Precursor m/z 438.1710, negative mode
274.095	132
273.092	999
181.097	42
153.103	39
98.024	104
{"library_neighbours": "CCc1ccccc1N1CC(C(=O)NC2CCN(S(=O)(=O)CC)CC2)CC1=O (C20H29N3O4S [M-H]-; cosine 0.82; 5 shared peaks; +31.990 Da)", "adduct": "[M+HCOO]-", "formula": "C19H27N3O4S", "smiles": "C(C)S(=O)(=O)N1CCC(NC(=O)C2CC(=O)N(c3ccc(C)cc3)C2)CC1", "instrument": "Bruker timsTOF Pro 2", "collision_energy": "40 eV", "ccs": "207.1"}
